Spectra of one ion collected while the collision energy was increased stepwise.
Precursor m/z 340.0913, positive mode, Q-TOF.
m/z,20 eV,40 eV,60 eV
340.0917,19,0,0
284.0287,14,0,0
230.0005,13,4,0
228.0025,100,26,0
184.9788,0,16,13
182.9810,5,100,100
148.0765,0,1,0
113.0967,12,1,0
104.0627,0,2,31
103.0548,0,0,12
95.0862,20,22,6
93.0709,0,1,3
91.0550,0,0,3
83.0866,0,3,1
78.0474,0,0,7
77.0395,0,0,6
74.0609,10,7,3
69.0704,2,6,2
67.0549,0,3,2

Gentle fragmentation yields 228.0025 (C9H11BrNO+) as the main ion, while stronger fragmentation makes 182.9810 (C8H8Br+) the main ion.
1. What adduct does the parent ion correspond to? [M+H]+
2. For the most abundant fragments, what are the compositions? 284.0287 C12H15BrNO2+; 228.0025 C9H11BrNO+; 182.9810 C8H8Br+; 113.0967 C7H13O+; 104.0627 C8H8+; 103.0548 C8H7+; 95.0862 C7H11+
3. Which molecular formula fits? C16H22BrNO2
4. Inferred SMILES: Cc1ccc(CC(=O)NC2CCOC(C)(C)C2)c(Br)c1
